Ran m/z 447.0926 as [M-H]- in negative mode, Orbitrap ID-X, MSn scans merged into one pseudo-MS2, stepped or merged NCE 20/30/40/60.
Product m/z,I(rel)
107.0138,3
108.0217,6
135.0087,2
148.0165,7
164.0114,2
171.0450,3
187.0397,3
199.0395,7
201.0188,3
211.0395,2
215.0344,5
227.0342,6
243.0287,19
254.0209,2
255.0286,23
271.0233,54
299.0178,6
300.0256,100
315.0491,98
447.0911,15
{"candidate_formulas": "C27H22Cl2O2 (+0.4 ppm), C12H23Cl2F5N6S (-0.7 ppm), C21H20O11 (-1.5 ppm), C16H20ClF2N6O3P (+1.7 ppm), C19H19F3O9 (+3.9 ppm); 177 CHNOPSFCl formulas within 5 ppm", "formula": "C21H20O11", "np_class": "Shikimates and Phenylpropanoids; Flavonoids; Flavonols", "groups": "phenol; alcohol; methoxy; glycoside; benzene ring", "smiles": "C1OC(Oc2cc(-c3oc4cc(O)cc(O)c4c(=O)c3OC)ccc2O)C(O)C(O)C1O", "name": "Quercetin 3-methyl ether 3'-xyloside", "reported_from": "Nymphaea alba, Dacrycarpus dacrydioides"}
